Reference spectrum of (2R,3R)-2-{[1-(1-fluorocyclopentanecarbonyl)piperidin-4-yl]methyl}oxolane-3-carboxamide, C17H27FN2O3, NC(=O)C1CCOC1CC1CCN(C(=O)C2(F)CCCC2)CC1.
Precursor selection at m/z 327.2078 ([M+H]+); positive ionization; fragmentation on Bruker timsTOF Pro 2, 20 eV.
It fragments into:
intense [> 30 %]	307.202 [C17H27N2O3+]
moderate [5–30 %]	95.049 [C6H7O+] / 195.150 / 213.160 [C11H21N2O2+] / 290.175 [C17H24NO3+] / 327.208 [C17H28FN2O3+]
faint [≤ 5 %]	211.145 [C11H19N2O2+] / 279.206 [C16H27N2O2+]
Ion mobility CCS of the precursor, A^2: 176.4
